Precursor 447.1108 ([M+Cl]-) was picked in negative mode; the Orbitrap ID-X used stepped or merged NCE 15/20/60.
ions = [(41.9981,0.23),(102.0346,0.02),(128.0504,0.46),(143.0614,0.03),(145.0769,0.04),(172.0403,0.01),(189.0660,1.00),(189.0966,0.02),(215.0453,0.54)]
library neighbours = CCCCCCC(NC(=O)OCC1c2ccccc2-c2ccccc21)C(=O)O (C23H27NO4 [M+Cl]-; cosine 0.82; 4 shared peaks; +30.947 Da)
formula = C25H20N2O4
precursor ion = C25H20ClN2O4-
fragments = 215.0453 C11H7N2O3-; 189.0660 C10H9N2O2-; 128.0504 C9H6N-
diagnostic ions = 41.9981 = cyanate
smiles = N#Cc1ccc(C(CC(=O)O)NC(=O)OCC2c3ccccc3-c3ccccc32)cc1
